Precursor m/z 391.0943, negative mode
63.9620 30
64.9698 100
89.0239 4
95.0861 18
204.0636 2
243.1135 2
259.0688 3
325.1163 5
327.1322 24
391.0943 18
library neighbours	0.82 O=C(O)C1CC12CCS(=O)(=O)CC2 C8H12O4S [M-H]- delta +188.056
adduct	[M-H]-
formula	C16H19F3N2O4S
groups	amide, sulfone, pyridine, trifluoromethyl
smiles	O=C(NCc1ccc(OCC(F)(F)F)nc1)C1CC12CCS(=O)(=O)CC2
instrument	Orbitrap ID-X
collision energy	NCE 30
